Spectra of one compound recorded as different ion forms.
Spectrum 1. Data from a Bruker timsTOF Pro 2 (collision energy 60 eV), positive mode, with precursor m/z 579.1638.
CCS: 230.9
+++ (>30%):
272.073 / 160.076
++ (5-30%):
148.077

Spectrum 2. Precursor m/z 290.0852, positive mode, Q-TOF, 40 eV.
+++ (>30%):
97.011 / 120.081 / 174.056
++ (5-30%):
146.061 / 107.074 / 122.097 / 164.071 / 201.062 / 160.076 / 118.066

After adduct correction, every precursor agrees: 289.0783 from 579.1638 as [2M+H]+; 289.0779 from 290.0852 as [M+H]+.
Which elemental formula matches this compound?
C15H15NO3S
Label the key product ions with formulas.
from the [M+H]+ precursor, 174.056 C10H8NO2+, 146.061 C9H8NO+, 120.081 C8H10N+, 107.074 C7H9N+, 97.011 C5H5S+
Candidate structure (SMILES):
c1sccc1CC(=O)Nc1cc(C(=O)O)c(C)cc1C
